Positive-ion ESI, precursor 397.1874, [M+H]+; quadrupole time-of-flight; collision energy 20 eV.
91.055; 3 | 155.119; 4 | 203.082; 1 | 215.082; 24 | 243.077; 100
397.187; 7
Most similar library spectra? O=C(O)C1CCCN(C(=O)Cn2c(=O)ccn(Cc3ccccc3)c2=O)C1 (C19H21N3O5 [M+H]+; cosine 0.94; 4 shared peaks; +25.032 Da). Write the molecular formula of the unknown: C21H24N4O4. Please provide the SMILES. O=C1C2CCCN(C(=O)Cn3c(=O)ccn(Cc4ccccc4)c3=O)C2CN1C.
